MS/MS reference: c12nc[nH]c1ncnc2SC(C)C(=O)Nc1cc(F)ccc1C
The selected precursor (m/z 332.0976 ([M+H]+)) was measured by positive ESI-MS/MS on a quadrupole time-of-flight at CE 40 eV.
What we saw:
- 91.055|0.04 = C7H7+
- 119.035|0.04 = C5H3N4+
- 121.051|0.07
- 152.087|0.06 = C9H11FN+
- 153.024|0.13
- 179.040|1.00
- 181.036|0.05 = C9H8FNS+
- 207.034|0.04 = C8H7N4OS+
